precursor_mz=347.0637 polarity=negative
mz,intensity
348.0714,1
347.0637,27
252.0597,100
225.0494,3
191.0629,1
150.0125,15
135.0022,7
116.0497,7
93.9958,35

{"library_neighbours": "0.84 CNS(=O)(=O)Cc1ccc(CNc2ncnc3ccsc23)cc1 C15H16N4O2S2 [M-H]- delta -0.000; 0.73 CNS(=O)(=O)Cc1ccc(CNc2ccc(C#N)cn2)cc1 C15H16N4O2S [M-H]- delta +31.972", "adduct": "[M-H]-", "neutral_mass": "348.0715", "candidate_formulas": "C12H20ClF3N2S2 (+0.4 ppm), C15H16N4O2S2 (-1.4 ppm), C15H11ClF2N6 (+2.3 ppm), C18H18ClO3P (+8.0 ppm), C10H13F5N4O2S (+8.7 ppm); 117 CHNOPSFCl formulas within 10 ppm", "formula": "C15H16N4O2S2", "smiles": "CNS(=O)(=O)Cc1ccccc1CNc1ncnc2ccsc12", "name": "N-methyl-1-{2-[({thieno[3,2-d]pyrimidin-4-yl}amino)methyl]phenyl}methanesulfonamide", "instrument": "Bruker timsTOF Pro 2", "collision_energy": "20/40/60 eV combined", "ccs": "197.0"}
